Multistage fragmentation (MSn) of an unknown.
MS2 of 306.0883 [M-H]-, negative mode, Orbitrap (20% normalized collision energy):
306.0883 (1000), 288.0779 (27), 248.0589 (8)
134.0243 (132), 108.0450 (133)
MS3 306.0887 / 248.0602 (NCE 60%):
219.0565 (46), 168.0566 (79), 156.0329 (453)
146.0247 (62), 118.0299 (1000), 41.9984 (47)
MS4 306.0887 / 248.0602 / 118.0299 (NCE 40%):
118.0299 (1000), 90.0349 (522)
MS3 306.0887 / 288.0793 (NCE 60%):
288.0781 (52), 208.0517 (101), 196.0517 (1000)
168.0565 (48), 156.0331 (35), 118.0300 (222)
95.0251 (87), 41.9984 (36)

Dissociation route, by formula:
C17H12N3O3-, minus H2O gives C17H10N3O2-
1. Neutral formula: C17H13N3O3
2. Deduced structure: O=C(Nc1ccccc1O)c1cccc(Oc2cnccn2)c1
